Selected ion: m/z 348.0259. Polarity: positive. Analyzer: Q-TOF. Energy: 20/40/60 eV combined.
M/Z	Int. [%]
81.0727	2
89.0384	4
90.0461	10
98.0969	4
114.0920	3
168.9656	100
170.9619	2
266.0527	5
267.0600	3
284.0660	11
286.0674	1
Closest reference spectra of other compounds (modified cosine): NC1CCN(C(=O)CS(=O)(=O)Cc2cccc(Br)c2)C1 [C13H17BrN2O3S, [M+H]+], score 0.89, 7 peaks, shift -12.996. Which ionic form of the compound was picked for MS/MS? [M+H]+. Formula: C13H18BrNO3S. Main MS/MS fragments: 168.9656 C7H6Br+, 98.0969 C6H12N+, 90.0461 C7H6+, 89.0384 C7H5+. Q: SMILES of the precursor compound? O=S(=O)(Cc1ccc(Br)cc1)NC1CCCCC1O.
